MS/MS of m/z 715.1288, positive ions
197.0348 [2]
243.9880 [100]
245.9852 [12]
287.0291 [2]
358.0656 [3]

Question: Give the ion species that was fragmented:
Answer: [2M+H]+
Question: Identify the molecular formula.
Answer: C17H15N3O2S2
Question: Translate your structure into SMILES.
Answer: O=C1CCN(C(=O)c2ccc(-c3nc4ccccc4s3)s2)CCN1
Question: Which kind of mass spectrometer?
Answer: Bruker timsTOF Pro 2
Question: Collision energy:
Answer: 60 eV
Question: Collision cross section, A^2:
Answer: 244.8
